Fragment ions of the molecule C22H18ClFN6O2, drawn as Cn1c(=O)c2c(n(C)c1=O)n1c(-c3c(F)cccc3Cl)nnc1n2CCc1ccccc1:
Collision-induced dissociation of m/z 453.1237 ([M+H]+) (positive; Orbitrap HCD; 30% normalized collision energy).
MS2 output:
105.0693:26 194.0667:11 213.1131:4 241.1077:3 298.1298:100
